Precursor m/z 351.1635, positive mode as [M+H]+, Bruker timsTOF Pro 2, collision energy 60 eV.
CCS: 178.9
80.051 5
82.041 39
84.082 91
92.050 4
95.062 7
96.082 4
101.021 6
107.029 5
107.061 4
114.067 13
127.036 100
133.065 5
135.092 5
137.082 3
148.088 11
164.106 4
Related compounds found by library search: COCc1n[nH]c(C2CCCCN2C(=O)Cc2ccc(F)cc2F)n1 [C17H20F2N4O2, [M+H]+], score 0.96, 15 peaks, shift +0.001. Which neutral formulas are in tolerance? C10H20F2N10S (+0.3 ppm), C21H28Cl2 (-1.7 ppm), C17H20F2N4O2 (+2.3 ppm), C11H22N6O7 (+3.5 ppm), C16H30O4S2 (-6.6 ppm); 60 CHNOPSFCl formulas within 10 ppm. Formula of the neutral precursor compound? C17H20F2N4O2. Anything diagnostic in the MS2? 84.082 = tetrahydropyridinium (piperidine type). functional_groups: amide; methoxy; benzene ring; piperidine; aryl fluoride. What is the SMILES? Fc1ccc(F)c(CC(=O)N2CCCCC2c2nc(COC)n[nH]2)c1.
